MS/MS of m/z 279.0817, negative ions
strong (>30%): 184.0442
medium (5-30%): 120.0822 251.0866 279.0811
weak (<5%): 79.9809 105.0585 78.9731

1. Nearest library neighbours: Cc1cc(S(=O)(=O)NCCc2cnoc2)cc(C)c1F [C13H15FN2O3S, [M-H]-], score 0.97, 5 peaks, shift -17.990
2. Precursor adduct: [M-H]-
3. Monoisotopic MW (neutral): 280.0882
4. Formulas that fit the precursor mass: C13H16N2O3S (+2.9 ppm), C9H15F2N4O2P (-3.9 ppm), C10H15ClF2N4O (-4.5 ppm), C11H18FO5P (+5.0 ppm); 34 CHNOPSFCl formulas within 10 ppm
5. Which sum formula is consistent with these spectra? C13H16N2O3S
6. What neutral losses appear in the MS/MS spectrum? CO (carbon monoxide) to 251.0866
7. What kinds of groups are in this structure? sulfonamide, benzene ring
8. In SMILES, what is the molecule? C(Cc1cnoc1)NS(=O)(=O)c1cccc(CC)c1
9. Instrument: Bruker timsTOF Pro 2
10. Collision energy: 20/40/60 eV combined
11. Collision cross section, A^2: 161.0
